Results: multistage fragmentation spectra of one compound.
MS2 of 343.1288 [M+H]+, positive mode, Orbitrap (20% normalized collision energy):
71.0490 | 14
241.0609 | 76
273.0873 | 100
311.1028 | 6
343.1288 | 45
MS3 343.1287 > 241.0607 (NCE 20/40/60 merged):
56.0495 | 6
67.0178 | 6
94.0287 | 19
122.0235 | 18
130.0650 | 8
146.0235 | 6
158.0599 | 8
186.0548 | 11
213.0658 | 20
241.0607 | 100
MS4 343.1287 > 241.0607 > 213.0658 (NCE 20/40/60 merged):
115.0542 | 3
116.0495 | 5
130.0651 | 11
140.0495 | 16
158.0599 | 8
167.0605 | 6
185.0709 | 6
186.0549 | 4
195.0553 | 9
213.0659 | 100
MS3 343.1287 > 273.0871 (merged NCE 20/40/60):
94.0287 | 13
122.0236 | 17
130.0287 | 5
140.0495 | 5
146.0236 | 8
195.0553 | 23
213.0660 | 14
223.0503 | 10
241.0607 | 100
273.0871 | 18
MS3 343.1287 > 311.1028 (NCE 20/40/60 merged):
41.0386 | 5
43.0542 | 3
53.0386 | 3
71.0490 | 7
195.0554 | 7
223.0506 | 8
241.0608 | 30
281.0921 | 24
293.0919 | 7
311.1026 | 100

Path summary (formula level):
C18H19N2O5+ -(C5H10O2)-> C13H9N2O3+ -(CO)-> C12H9N2O2+
C18H19N2O5+ -(C4H6O)-> C14H13N2O4+
C18H19N2O5+ -(CH4O)-> C17H15N2O4+
Which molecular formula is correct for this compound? C18H18N2O5. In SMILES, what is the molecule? COC(=O)c1ccccc1NC(=O)c1ccnc(OC2CCOC2)c1.
